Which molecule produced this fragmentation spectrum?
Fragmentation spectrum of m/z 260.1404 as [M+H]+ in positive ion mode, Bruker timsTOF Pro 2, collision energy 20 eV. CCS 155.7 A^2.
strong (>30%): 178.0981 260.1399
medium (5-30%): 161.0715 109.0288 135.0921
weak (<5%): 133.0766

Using [M+H]+, the arithmetic 260.1404 - 1.0073 gives 259.1331 Da for M.
14 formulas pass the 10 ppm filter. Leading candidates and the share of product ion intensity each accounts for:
C12H22NO3P -2.3 ppm, 100%
C13H22ClNO2 -3.0 ppm, 93%
C14H17N3O2 +4.0 ppm, 100%
C9H18ClN7 +7.3 ppm, 99%
C7H14FN9O +10.0 ppm, 100%
No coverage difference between C14H17N3O2 and C12H22NO3P was observed; formula = C14H17N3O2 (+4.0 ppm, RDBE 8).
How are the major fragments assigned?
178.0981 C9H12N3O+, loss of C5H6O
161.0715 C9H9N2O+, loss of C5H9NO
135.0921 C8H11N2+, loss of C6H7NO2
109.0288 C6H5O2+, loss of C8H13N3
Cleavage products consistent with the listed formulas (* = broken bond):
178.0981 *C(=O)N1CCCC(c2ccn[nH]2)C1
135.0921 *CCCC(C*)c1ccn[nH]1
109.0288 *C(=O)c1occc1C
Best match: Cc1ccoc1C(=O)N1CCCC(c2ccn[nH]2)C1 [C14H17N3O2]
Closely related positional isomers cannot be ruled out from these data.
